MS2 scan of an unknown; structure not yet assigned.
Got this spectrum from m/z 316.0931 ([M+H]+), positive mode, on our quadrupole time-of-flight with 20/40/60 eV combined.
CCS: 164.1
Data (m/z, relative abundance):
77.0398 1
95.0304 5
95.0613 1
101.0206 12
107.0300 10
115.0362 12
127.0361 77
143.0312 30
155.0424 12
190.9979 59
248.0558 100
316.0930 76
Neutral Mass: 315.0853
Fragments: 248.0558 C10H12F2NO2S+, 190.9979 C7H5F2O2S+, 127.0361 C7H5F2+
Formula: C13H15F2N3O2S
Rdbe: 7
Smiles: n1cccn1CCN(C)S(=O)(=O)c1cc(F)c(C)cc1F
